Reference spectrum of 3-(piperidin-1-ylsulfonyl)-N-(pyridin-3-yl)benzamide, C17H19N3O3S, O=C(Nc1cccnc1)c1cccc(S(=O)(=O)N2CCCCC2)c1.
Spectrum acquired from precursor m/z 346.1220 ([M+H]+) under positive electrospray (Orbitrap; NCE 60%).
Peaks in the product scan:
# ≤ 5 %
85.088 [C5H11N+], 121.028
# 5–30 %
96.044, 170.060, 105.033 [C7H5O+], 56.049 [C3H6N+]
# > 30 %
84.081 [C5H10N+], 198.079 [C12H10N2O+]
